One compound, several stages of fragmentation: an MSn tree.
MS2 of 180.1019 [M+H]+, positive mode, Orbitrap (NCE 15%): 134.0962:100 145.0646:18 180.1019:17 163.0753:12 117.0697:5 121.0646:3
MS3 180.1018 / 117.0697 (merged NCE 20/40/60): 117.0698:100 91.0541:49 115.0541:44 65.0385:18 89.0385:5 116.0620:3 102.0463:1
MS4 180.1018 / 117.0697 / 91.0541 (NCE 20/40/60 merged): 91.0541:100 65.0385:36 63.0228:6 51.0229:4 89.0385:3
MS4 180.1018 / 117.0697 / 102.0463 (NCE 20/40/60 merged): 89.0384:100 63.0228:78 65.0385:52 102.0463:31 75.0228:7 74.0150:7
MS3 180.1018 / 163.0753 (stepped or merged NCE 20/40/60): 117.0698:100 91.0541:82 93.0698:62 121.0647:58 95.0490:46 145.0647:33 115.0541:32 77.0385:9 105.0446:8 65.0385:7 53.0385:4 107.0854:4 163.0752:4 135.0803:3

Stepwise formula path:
C10H14NO2+, minus CH5NO2 gives C9H9+, minus C2H2 gives C7H7+
C10H14NO2+, minus CH5NO2 gives C9H9+, minus CH3 gives C8H6+
C10H14NO2+, minus H3N gives C10H11O2+
Best-fit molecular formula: C10H13NO2
Identify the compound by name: 2-Amino-3-(o-tolyl)propanoic acid
Please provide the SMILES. Cc1ccccc1CC(N)C(=O)O
